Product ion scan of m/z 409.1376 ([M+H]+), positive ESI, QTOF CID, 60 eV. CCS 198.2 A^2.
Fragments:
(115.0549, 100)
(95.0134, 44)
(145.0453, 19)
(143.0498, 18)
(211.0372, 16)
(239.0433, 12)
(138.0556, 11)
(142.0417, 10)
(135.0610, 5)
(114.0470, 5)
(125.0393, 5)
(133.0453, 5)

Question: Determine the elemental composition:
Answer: C20H19F3N2O4
Question: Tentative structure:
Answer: O=C(c1ccco1)N1CCN(C(=O)C2CC2c2ccc(OC(F)(F)F)cc2)CC1
Question: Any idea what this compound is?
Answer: 1-(furan-2-carbonyl)-4-[(1R,2R)-2-[4-(trifluoromethoxy)phenyl]cyclopropanecarbonyl]piperazine
